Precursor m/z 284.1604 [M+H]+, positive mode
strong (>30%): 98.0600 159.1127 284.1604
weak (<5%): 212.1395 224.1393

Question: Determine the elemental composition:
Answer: C13H21N3O4
Question: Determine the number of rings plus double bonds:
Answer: 5
Question: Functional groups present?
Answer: amide; lactam; methoxy; piperazine
Question: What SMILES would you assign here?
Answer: COCC(=O)N1CCN(C(=O)C2CCCC(=O)N2)CC1
Question: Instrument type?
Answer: Orbitrap ID-X
Question: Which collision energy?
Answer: 20% (normalized)
